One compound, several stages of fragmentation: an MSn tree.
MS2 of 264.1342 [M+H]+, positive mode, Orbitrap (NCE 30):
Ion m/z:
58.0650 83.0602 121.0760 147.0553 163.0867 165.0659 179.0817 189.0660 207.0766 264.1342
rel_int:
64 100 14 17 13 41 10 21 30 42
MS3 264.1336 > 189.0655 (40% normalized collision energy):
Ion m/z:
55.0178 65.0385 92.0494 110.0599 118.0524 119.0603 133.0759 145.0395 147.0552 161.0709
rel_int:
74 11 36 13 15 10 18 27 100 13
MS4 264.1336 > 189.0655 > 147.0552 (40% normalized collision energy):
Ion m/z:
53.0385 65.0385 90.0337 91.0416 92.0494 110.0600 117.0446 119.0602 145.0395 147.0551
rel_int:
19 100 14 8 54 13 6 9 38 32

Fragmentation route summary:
C13H18N3O3+ -(C3H9NO)-> C10H9N2O2+ -(C2H2O)-> C8H7N2O+
Molecular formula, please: C13H17N3O3
SMILES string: Cn1nccc1C1C(C(=O)O)CCC(=O)N1C1CC1
